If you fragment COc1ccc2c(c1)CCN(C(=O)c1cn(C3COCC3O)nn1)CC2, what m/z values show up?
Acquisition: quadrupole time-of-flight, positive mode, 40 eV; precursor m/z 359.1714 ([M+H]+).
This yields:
110.0596 (12), 138.0548 (8), 144.0574 (18), 145.0891 (11), 147.0810 (22), 149.0970 (9), 156.0661 (69), 159.0809 (27), 161.0905 (34), 174.0928 (8), 176.1077 (100), 200.1075 (12), 216.1026 (17)
